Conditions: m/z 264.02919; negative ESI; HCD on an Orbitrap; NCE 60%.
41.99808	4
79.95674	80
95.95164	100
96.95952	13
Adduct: [M-H]-
Formula: C7H11N3O6S
Fragments: 96.95952 HO4S-; 95.95164 O4S-; 79.95674 O3S-
Diagnostic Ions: 96.95952 = hydrogen sulfate, 79.95674 = SO3 radical anion, 41.99808 = cyanate
Class: Organic acids and derivatives > Carboxylic acids and derivatives > Amino acids, peptides, and analogues
Smiles: NC(=O)C1CCC2CN1C(=O)N2OS(=O)(=O)O
Name: Avibactam
